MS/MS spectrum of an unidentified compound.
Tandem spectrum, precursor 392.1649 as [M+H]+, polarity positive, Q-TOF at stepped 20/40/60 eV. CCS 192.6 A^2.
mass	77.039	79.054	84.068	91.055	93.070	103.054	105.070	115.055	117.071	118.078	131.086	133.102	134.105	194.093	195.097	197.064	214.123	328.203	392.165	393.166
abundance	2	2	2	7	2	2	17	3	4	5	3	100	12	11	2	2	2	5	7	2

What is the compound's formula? C19H25N3O4S
Propose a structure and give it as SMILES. C1CN(S(=O)(=O)c2c(C)c(C)cc(C)c2C)CCN1C(=O)c1cc(C)no1
